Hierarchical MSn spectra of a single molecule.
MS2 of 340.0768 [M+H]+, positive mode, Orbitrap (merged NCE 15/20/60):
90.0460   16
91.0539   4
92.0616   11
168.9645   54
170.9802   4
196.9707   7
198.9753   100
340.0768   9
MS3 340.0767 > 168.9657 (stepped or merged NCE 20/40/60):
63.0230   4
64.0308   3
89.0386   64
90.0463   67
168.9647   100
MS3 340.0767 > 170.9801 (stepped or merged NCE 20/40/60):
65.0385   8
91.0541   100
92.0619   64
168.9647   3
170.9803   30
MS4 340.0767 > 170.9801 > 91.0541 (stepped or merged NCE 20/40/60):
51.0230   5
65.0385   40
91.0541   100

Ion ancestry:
C13H19BrN5O+ -(C6H13N5O)-> C7H6Br+
C13H19BrN5O+ -(C6H11N5O)-> C7H8Br+ -(BrH)-> C7H7+
formula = C13H18BrN5O
smiles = CCCCn1nnc(NCc2cc(Br)ccc2OC)n1
